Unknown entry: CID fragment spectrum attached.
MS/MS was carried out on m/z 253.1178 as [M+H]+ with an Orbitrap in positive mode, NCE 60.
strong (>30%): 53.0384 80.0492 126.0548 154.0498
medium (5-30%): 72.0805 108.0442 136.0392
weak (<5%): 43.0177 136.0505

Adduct [M+H]+ -> M = 253.1178 - 1.0073 = 252.1105 Da
5 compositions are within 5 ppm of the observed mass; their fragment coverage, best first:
C12H16N2O4 -1.9 ppm, 99%
C10H18F2N2OS -1.1 ppm, 73%
C7H17ClN6O2 +1.5 ppm, 55%
C13H17FN2S +3.5 ppm, 33%
Annotation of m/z 126.0548 as C6H8NO2+ requires C12H16N2O4; C10H18F2N2OS cannot supply it.
The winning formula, C12H16N2O4, shows a -1.9 ppm deviation and RDBE 6.
My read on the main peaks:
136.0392 C7H6NO2+, loss of C5H11NO2
126.0548 C6H8NO2+, loss of C6H9NO2
108.0442 C6H6NO+, loss of C6H11NO3
80.0492 C5H6N+, loss of C7H11NO4
72.0805 C4H10N+, loss of C8H7NO4
53.0384 C4H5+, loss of C8H12N2O4
43.0177 C2H3O+, loss of C10H14N2O3
All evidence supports C12H16N2O4 with the connectivity CCCN(CC(=O)O)C(=O)c1ccc(C)[nH]c1=O.
